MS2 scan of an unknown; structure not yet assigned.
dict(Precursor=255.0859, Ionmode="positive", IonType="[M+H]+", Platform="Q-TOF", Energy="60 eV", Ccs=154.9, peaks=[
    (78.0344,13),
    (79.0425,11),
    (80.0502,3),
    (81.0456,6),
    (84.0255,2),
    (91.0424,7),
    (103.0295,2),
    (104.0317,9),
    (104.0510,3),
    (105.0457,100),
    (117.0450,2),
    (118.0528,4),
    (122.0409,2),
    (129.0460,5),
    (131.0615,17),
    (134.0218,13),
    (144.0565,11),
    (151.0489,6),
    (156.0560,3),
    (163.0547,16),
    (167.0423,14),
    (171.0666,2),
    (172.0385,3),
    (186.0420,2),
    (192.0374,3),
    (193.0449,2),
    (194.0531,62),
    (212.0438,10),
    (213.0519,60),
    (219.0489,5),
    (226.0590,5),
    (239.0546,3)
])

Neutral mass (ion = [M+H]+): 255.0859 - 1.0073 = 254.0786 Da.
How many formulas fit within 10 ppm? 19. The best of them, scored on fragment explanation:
C11H9F3N4 +2.7 ppm, 98%
C8H11ClN8 -3.5 ppm, 65%
C9H6N10 +3.7 ppm, 70%
Formula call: C11H9F3N4 | +2.7 ppm | RDBE 8
Product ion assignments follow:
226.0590 C10H7F3N3+, loss of CH3N
219.0489 C10H5F2N4+, loss of CH5F
156.0560 C9H6N3+, loss of C2H4F3N
80.0502 C5H6N+, loss of C6H4F3N3
78.0344 C5H4N+, loss of C6H6F3N3
Parts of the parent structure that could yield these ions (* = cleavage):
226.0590 *c1cc(C(F)(F)F)nc(-c2ccncc2)n1
156.0560 *c1cc(*)nc(-c2ccncc2)n1
80.0502 *c1ccncc1
78.0344 *c1ccncc1
Result: N-methyl-2-(pyridin-4-yl)-6-(trifluoromethyl)pyrimidin-4-amine | C11H9F3N4 | CNc1cc(C(F)(F)F)nc(-c2ccncc2)n1
